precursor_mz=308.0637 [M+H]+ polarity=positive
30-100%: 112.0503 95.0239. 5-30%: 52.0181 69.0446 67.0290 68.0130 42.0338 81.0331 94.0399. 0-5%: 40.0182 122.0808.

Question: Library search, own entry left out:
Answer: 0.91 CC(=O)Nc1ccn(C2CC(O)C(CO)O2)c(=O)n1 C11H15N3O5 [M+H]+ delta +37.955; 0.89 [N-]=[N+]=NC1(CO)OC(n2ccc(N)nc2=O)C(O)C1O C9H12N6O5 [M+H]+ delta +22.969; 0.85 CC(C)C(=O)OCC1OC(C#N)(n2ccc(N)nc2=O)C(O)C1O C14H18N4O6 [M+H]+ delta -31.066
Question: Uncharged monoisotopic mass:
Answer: 307.0569
Question: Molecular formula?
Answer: C9H14N3O7P
Question: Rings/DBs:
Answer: 5
Question: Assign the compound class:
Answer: Nucleosides, nucleotides, and analogues > Pyrimidine nucleotides
Question: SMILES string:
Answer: Nc1ccn(C2CC(O)C(COP(=O)(O)O)O2)c(=O)n1
Question: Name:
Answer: [(2R,3S,5R)-3-hydroxy-5-(2-hydroxy-4-iminopyrimidin-1-yl)oxolan-2-yl]methyl dihydrogen phosphate
Question: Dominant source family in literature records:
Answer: Enterobacteriaceae
Question: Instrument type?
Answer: Orbitrap ID-X, MSn scans merged into one pseudo-MS2
Question: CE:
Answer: NCE 15/20/40/60 merged
